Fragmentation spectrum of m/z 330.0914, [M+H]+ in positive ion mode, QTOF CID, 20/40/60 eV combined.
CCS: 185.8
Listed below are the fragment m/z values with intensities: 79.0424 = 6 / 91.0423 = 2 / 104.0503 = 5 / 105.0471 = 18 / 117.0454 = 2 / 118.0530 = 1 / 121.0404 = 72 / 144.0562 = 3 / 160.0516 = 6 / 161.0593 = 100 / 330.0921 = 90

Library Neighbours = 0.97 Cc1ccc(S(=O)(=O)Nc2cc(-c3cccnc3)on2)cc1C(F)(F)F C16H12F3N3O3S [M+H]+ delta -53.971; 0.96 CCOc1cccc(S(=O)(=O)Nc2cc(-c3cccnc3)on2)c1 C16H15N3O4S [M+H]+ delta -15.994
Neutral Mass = 329.0834
Formula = C16H15N3O3S
Rdbe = 11
Smiles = Cc1ccc(C)c(S(=O)(=O)Nc2cc(-c3cccnc3)on2)c1
